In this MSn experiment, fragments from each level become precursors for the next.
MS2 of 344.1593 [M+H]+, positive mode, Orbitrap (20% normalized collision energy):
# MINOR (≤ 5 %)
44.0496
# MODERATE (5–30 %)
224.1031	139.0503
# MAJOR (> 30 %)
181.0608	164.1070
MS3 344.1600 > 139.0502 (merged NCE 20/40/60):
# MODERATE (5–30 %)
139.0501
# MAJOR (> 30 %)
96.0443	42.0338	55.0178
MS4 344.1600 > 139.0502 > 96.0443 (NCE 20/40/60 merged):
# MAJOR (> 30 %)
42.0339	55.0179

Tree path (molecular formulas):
C18H22N3O4+ -(C12H15NO2)-> C6H7N2O2+ -(CHNO)-> C5H6NO+
{"formula": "C18H21N3O4", "smiles": "Cc1[nH]c(=O)[nH]c(=O)c1CCC(=O)N1CCOCC1c1ccccc1", "name": "6-methyl-5-[3-oxo-3-(3-phenylmorpholin-4-yl)propyl]-1,2,3,4-tetrahydropyrimidine-2,4-dione"}
